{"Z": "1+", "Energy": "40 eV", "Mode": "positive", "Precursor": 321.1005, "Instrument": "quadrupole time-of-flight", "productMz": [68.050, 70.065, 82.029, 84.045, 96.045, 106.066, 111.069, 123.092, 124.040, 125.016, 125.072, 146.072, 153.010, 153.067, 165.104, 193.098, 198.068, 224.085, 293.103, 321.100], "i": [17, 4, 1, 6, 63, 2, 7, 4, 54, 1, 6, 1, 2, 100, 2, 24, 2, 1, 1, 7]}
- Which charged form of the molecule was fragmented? [M+H]+
- What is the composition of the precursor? C16H18ClN2O3+
- Assign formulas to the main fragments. 193.098 C10H13N2O2+, 153.067 C7H9N2O2+, 125.072 C6H9N2O+, 124.040 C6H6NO2+, 123.092 C7H11N2+, 96.045 C5H6NO+, 84.045 C4H6NO+, 68.050 C4H6N+
- Identify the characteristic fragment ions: 70.065 = pyrrolinium (proline/pyrrolidine immonium)
- Proposed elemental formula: C16H17ClN2O3
- Groups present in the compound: amide; benzene ring; pyrrolidine; aryl chloride
- Tentative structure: Cc1nc(C)c(C(=O)N2CCC(Oc3cccc(Cl)c3)C2)o1
